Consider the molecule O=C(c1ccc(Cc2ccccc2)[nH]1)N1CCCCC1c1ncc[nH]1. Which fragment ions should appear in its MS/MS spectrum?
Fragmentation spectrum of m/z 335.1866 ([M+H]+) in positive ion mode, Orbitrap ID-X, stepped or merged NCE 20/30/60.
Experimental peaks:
m/z: 44.0493 | I: 9
m/z: 69.0444 | I: 40
m/z: 78.0335 | I: 5
m/z: 84.0805 | I: 63
m/z: 86.0597 | I: 4
m/z: 114.0548 | I: 26
m/z: 124.0390 | I: 21
m/z: 135.0915 | I: 8
m/z: 152.1180 | I: 100
m/z: 178.0975 | I: 7
m/z: 184.0756 | I: 19
m/z: 335.1867 | I: 13
